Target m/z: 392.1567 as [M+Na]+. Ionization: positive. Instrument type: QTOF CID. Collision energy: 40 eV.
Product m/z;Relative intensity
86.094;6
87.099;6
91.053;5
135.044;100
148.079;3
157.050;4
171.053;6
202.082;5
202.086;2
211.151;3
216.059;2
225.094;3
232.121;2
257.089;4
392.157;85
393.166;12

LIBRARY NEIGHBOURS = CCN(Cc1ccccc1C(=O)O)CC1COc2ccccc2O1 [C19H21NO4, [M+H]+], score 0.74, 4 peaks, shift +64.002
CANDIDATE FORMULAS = C20H23N3O4 (-3.7 ppm), C11H25FN7O4P (-4.0 ppm), C12H24FN5O7 (+4.1 ppm), C10H24FN9O3S (-8.7 ppm), C16H21F6N3 (+9.5 ppm); 64 CHNOPSFCl formulas within 10 ppm
FORMULA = C20H23N3O4
RDBE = 11
SMILES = CCN(CC(=O)Nc1ccccc1)CC(=O)Nc1ccc2c(c1)OCCO2
NAME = 2-({[(2,3-dihydro-1,4-benzodioxin-6-yl)carbamoyl]methyl}(ethyl)amino)-N-phenylacetamide
